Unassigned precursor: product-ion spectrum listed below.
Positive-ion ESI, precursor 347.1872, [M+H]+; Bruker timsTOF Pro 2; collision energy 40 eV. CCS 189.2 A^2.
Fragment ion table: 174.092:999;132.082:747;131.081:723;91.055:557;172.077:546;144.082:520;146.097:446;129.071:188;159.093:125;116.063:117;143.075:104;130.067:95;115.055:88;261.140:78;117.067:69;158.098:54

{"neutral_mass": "346.1794", "precursor_ion": "C21H23N4O+", "fragments": "174.092 C11H12NO+; 132.082 C9H10N+; 91.055 C7H7+", "diagnostic_ions": "91.055 = benzyl/tropylium", "formula": "C21H22N4O", "rdbe": "13", "groups": "amide, benzene ring", "smiles": "Cc1cccc(-n2nnc(C(=O)N3CCc4ccccc4C3C)c2C)c1"}
